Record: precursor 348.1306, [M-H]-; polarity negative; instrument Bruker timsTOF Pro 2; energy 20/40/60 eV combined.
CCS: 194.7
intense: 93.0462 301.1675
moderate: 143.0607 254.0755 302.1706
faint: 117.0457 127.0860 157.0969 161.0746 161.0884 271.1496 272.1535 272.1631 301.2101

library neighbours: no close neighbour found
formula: C16H20FN5OS
smiles: Cc1nc(CN2CC(F)CC2CNC(=O)Nc2cccnc2)cs1
